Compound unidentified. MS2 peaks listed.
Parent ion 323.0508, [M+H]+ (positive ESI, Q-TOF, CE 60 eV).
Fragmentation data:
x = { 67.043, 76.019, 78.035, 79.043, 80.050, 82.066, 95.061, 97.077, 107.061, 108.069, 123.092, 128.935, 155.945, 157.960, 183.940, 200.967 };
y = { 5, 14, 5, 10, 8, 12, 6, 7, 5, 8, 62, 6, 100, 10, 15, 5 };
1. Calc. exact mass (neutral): 322.0429
2. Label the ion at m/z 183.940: C6H3BrNO+
3. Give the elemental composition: C13H15BrN4O
4. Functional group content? amide; pyridine; pyrazole; aryl bromide
5. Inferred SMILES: Cc1c(C(C)NC(=O)c2cncc(Br)c2)cnn1C
6. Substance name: 5-bromo-N-[1-(1,5-dimethyl-1H-pyrazol-4-yl)ethyl]pyridine-3-carboxamide
